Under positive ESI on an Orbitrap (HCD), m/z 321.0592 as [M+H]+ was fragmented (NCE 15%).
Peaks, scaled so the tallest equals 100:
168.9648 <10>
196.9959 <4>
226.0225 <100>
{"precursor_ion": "C15H18BrN2O+", "formula": "C15H17BrN2O", "rdbe": "8", "groups": "secondary amine; benzene ring; pyridine; aryl bromide", "smiles": "CC(CNCc1ccc(Br)cc1)Oc1ccccn1"}
